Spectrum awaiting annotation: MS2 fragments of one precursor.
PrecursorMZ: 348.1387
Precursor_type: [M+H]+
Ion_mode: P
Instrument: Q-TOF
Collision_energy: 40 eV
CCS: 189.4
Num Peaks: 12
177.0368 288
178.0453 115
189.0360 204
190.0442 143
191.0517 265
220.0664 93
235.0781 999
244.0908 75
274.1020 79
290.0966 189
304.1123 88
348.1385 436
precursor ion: C17H22N3O3S+
formula: C17H21N3O3S
groups: ester; methoxy; aniline nitrogen; benzene ring; morpholine; thiazole
smiles: COC(=O)C(Nc1ccc2nc(N3CCOCC3)sc2c1)C1CC1
